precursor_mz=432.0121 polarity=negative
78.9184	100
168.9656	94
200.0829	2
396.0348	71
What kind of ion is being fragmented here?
[M+Cl]-
Best-fit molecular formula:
C19H16BrN3O2
Assign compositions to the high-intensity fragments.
396.0348 C19H15BrN3O2-, 168.9656 C7H6Br-, 78.9184 Br-
Index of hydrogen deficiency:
13
Give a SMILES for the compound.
Cn1nc(-c2ccc(NC(=O)Cc3ccc(Br)cc3)cc2)ccc1=O
Instrument:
Orbitrap ID-X, MSn scans merged into one pseudo-MS2
Collision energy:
NCE 15/20/40/60 merged
